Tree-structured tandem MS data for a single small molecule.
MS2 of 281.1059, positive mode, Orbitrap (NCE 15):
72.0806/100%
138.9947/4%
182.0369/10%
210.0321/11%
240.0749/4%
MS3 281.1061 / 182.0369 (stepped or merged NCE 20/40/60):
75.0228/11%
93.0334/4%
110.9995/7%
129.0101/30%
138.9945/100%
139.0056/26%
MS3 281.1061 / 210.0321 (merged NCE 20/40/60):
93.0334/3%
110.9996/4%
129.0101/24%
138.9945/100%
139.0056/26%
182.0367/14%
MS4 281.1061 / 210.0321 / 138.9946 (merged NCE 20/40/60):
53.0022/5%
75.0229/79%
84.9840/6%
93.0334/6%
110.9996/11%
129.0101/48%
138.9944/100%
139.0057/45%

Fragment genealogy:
C14H18ClN2O2+, minus C5H9NO gives C9H9ClNO+
C14H18ClN2O2+, minus C4H9N gives C10H9ClNO2+, minus C3H5NO gives C7H4ClO+
ADDUCT: [M+H]+
FORMULA: C14H17ClN2O2
SMILES: CC(NC(=O)c1ccc(Cl)cc1)C(=O)N1CCCC1
